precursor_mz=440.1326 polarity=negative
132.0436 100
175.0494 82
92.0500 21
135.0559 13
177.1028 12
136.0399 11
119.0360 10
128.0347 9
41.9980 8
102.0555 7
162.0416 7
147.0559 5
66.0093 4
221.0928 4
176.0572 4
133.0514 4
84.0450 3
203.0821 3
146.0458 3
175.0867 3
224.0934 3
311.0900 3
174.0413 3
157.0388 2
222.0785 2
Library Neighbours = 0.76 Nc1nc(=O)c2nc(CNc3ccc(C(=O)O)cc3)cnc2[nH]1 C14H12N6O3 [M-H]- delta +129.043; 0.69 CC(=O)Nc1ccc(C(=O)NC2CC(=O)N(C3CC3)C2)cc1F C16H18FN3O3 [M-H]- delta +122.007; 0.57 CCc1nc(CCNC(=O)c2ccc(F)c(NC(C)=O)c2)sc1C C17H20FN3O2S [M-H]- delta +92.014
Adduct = [M-H]-
Formula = C19H19N7O6
Precursor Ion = C19H18N7O6-
Fragments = 177.1028 C10H13N2O-; 175.0494 C7H5N5O-; 135.0559 C7H7N2O-; 132.0436 C6H4N4-; 92.0500 C6H6N-
Class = Carboxylic acids and derivatives / Amino acids, peptides, and analogues
Np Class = Alkaloids > Pseudoalkaloids > pteridine alkaloids
Smiles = Nc1nc(=O)c2nc(CNc3ccc(C(=O)NC(CCC(=O)O)C(=O)O)cc3)cnc2[nH]1
Name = 2-((4-((2-Amino-4-Oxo-1H-Pteridin-6-Yl)Methylamino)Benzoyl)Amino)Pentanedioic Acid
Reported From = Arabidopsis thaliana, Angelica sinensis, among others
Instrument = Orbitrap ID-X
Collision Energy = 60% (normalized)
